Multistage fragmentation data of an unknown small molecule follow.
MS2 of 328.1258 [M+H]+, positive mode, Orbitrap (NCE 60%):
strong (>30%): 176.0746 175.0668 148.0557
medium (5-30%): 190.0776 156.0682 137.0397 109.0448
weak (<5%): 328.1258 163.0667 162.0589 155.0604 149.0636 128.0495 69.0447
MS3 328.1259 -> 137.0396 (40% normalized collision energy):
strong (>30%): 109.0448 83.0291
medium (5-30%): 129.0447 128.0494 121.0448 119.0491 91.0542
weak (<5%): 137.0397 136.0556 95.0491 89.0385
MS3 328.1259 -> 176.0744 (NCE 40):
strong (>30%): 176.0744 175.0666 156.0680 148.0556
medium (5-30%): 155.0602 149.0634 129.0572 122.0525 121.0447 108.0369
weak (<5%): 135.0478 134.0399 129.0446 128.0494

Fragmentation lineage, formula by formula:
C18H16F2N3O+ -(C10H10FN3)-> C8H6FO+
C18H16F2N3O+ -(C8H7FNO)-> C10H9FN2+
Formula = C18H15F2N3O
Smiles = Cc1ccc(F)cc1C(=O)NCc1ccc(-n2ccnc2)c(F)c1
